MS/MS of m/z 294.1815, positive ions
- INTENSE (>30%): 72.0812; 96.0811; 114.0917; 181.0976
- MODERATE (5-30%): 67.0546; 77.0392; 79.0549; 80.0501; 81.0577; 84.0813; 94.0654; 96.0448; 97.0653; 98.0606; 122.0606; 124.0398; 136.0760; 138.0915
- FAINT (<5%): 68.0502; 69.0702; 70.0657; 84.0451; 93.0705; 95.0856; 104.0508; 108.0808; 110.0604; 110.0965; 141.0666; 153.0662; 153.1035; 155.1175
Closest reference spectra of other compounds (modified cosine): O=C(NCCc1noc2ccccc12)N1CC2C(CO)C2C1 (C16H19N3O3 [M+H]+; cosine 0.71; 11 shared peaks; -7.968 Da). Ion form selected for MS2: [M+H]+. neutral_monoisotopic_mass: 293.1739. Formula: C15H23N3O3. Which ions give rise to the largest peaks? 181.0976 C9H13N2O2+, 114.0917 C6H12NO+, 97.0653 C6H9O+, 96.0811 C6H10N+, 84.0813 C5H10N+, 81.0577 C5H7N+, 79.0549 C6H7+, 72.0812 C4H10N+. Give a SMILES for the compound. N(C(=O)NCC1CC(=O)N(C2CC2)C1)C1CCOC1C=C. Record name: rac-1-[(1-cyclopropyl-5-oxopyrrolidin-3-yl)methyl]-3-[(2R,3S)-2-ethenyloxolan-3-yl]urea. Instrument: Bruker timsTOF Pro 2. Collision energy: 40 eV. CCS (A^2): 163.8.
